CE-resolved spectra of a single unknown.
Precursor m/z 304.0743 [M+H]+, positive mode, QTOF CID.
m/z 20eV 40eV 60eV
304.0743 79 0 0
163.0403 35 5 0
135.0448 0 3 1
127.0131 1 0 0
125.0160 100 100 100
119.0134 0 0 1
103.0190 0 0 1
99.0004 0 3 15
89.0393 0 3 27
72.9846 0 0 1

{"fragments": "163.0403 C9H7O3+; 125.0160 C7H6Cl+; 89.0393 C7H5+", "formula": "C16H14ClNO3", "smiles": "COC(=O)c1cccc(C(=O)NCc2ccccc2Cl)c1"}
